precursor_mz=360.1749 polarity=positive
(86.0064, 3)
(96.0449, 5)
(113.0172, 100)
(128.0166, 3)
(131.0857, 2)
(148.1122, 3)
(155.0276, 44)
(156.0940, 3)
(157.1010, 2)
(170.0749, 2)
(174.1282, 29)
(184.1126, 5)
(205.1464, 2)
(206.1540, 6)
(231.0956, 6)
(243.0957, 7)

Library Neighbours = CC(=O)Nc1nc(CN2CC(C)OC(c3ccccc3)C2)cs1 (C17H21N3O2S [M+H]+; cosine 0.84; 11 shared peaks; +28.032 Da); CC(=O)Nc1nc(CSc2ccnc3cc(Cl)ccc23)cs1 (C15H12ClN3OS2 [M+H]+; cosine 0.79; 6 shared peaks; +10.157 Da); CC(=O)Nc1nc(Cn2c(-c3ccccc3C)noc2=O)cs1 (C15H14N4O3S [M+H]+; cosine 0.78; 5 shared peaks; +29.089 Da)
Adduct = [M+H]+
Candidate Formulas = C12H25N9S2 (+0.5 ppm), C19H25N3O2S (+2.4 ppm), C18H27ClFNO3 (+3.5 ppm), C17H24F3N3S (+9.2 ppm); 64 CHNOPSFCl formulas within 10 ppm
Formula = C19H25N3O2S
Smiles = CC(=O)Nc1nc(CN2CC(c3cc(C)ccc3C)OCC2C)cs1
Instrument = Bruker timsTOF Pro 2
Collision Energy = 40 eV
Ccs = 190.7
